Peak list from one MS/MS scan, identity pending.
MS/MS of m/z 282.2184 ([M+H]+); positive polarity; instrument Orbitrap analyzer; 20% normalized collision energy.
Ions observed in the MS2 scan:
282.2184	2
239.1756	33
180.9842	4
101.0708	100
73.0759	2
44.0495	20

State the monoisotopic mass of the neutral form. 281.2103. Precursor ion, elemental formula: C15H28N3O2+. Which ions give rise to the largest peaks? 239.1756 C13H23N2O2+, 101.0708 C4H9N2O+, 44.0495 C2H6N+. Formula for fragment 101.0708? C4H9N2O+. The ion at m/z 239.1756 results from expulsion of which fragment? C2H5N. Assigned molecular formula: C15H27N3O2. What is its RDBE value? 4. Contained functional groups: lactam, urea. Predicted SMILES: CCCC1CCCCC1CNC(=O)N1CC(=O)N(C)C1.
